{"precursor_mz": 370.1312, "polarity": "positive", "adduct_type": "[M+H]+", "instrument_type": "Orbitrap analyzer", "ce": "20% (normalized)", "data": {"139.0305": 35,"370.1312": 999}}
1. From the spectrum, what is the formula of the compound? C20H20ClN3O2
2. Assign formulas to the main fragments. 139.0305 C8H8Cl+
3. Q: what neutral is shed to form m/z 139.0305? C12H13N3O2
4. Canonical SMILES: CCOc1ccccc1-n1ccnc(NCCc2ccc(Cl)cc2)c1=O
